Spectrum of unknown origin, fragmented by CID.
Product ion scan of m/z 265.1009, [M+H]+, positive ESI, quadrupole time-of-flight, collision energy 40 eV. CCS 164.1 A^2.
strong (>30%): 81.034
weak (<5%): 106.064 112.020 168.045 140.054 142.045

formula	C13H16N2O2S
name	N-[(furan-2-yl)methyl]-2-(4-propyl-1,3-thiazol-2-yl)acetamide
smiles	CCCc1csc(CC(=O)NCc2ccco2)n1
